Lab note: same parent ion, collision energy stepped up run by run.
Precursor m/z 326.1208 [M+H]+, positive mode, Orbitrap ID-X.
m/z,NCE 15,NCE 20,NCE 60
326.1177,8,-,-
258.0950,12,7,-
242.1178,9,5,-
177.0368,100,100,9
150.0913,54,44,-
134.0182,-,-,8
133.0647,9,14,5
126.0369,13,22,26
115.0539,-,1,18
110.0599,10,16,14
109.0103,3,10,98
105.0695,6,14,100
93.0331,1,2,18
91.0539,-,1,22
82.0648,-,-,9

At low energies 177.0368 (C10H9OS+) dominates the spectrum; 105.0695 (C8H9+) does so at high energies.
fragments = 258.0950 C15H16NOS+, 177.0368 C10H9OS+, 150.0913 C9H12NO+, 133.0647 C9H9O+, 126.0369 C6H8NS+, 115.0539 C9H7+, 110.0599 C6H8NO+, 109.0103 C6H5S+
formula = C19H19NO2S
smiles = c1ccc(C(CNC(=O)CCc2ccccc2)c2ccco2)s1
